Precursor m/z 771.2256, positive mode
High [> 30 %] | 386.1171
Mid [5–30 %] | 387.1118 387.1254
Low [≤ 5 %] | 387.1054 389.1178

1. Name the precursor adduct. [2M+H]+
2. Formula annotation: C19H19N3O4S
3. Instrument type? Bruker timsTOF Pro 2
4. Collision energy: 20 eV
